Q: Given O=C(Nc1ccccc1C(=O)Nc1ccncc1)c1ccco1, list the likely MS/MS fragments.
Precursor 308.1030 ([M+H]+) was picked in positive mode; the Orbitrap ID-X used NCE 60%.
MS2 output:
90.0335 3
95.0125 8
95.0600 100
146.0233 51
214.0498 4
